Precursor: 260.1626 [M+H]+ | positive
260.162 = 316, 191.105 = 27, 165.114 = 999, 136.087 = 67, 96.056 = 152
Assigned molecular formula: C12H17N7. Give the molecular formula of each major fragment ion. 165.114 C8H13N4+; 136.087 C7H10N3+; 96.056 C4H6N3+. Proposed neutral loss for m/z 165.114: C4H5N3. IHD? 8. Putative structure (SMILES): Cn1ncc(CN2CCCC2c2ccc(N)nn2)n1. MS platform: Bruker timsTOF Pro 2. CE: 20 eV.
